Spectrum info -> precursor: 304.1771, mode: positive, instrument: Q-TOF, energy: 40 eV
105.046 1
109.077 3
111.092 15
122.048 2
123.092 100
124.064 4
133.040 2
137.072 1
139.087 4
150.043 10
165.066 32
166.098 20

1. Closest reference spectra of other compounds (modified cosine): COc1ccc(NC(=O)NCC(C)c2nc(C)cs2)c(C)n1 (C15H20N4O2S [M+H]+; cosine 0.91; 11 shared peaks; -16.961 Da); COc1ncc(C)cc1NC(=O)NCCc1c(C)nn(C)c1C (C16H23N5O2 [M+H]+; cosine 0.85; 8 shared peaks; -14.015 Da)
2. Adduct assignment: [M+H]+
3. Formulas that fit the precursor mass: C15H21N5O2 (+1.0 ppm), C12H22FN5O3 (-2.8 ppm), C12H25ClF3N3 (+3.0 ppm), C13H26N3O3P (-4.5 ppm), C15H26FNO2S (+9.9 ppm); 14 CHNOPSFCl formulas within 10 ppm
4. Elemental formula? C15H21N5O2
5. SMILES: COc1ccc(NC(=O)NCc2c(C)nn(C)c2C)c(C)n1
